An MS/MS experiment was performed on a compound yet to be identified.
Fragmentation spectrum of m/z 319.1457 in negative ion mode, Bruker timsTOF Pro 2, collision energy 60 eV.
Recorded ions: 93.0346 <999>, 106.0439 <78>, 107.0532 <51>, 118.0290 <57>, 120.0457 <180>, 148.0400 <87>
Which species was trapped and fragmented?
[M-H]-
What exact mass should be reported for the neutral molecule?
320.1525
Which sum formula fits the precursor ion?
C20H19N2O2-
Fragment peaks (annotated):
148.0400 C8H6NO2-; 120.0457 C7H6NO-; 93.0346 C6H5O-
What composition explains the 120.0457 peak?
C7H6NO-
Which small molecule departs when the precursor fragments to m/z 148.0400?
C12H13N
Neutral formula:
C20H20N2O2
RDBE:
12
Functional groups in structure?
phenol; urea; benzene ring
Suggested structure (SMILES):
CN(Cc1ccc2ccccc2c1)C(=O)NCc1cccc(O)c1
